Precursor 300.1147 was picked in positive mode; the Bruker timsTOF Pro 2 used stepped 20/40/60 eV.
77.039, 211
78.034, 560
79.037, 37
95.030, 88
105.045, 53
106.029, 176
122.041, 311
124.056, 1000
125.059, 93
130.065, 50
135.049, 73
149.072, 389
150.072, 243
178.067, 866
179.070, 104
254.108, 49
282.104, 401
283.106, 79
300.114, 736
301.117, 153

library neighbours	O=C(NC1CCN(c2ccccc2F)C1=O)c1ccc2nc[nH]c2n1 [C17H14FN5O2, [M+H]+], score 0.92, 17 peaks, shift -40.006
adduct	[M+H]+
candidate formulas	C17H18NO2P (-0.3 ppm), C7H16F2N7O2P (+1.0 ppm), C16H14FN3O2 (+1.4 ppm), C11H14F5N3O (+5.8 ppm), C10H19ClFN3O4 (+8.7 ppm); 33 CHNOPSFCl formulas within 10 ppm
formula	C16H14FN3O2
fragments	282.104 C16H13FN3O+; 178.067 C10H9FNO+; 150.072 C9H9FN+; 124.056 C7H7FN+; 122.041 C7H5FN+; 95.030 C6H4F+; 78.034 C5H4N+; 77.039 C6H5+
diagnostic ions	77.039 = phenyl
smiles	O=C(NC1CCN(c2ccccc2F)C1=O)c1ccccn1
name	N-[1-(2-fluorophenyl)-2-oxopyrrolidin-3-yl]pyridine-2-carboxamide
